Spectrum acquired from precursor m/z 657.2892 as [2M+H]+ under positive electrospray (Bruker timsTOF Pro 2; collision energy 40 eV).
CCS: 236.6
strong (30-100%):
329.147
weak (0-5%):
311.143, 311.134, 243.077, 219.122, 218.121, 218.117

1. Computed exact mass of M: 328.1399
2. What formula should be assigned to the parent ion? C32H39F6N4O4+
3. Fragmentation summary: 329.147 C16H20F3N2O2+
4. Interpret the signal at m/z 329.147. C16H20F3N2O2+
5. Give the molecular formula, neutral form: C16H19F3N2O2
6. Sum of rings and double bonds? 7
7. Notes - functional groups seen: amide; alcohol; tertiary amine; benzene ring; trifluoromethyl
8. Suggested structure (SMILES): FC(F)(F)CN1Cc2cccc(NC(=O)C3(O)CCCC3)c2C1
